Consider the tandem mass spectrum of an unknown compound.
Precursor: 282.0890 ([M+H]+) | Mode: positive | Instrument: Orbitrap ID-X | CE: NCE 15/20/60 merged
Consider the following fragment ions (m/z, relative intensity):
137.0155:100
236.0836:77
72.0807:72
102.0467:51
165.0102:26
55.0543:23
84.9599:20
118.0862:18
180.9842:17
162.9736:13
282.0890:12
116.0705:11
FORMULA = C14H16ClNO3
SMILES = CC(C)C(NC(=O)C1Cc2ccc(Cl)cc21)C(=O)O
